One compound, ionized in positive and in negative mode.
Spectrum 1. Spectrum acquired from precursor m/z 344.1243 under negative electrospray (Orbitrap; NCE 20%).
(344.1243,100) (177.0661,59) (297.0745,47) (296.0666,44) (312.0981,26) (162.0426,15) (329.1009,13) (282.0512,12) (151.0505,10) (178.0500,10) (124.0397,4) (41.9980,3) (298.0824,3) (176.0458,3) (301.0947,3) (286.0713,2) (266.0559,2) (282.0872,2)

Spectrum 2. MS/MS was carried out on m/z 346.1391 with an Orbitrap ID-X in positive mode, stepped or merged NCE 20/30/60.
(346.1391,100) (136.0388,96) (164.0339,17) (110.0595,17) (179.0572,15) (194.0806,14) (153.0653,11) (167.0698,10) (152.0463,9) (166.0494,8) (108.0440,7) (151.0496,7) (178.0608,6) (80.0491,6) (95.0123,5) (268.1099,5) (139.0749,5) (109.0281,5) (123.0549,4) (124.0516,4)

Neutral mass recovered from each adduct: 345.1316 from 344.1243 as [M-H]-, 345.1318 from 346.1391 as [M+H]+.
FORMULA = C17H19N3O5
FRAGMENTS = from the [M+H]+ precursor, 194.0806 C10H12NO3+, 179.0572 C9H9NO3+, 153.0653 C7H9N2O2+, 136.0388 C7H6NO2+, 110.0595 C6H8NO+
SMILES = c1(OC)cc(OC)c(C=NNC(=O)c2ccc(=O)n(C)c2)cc1OC
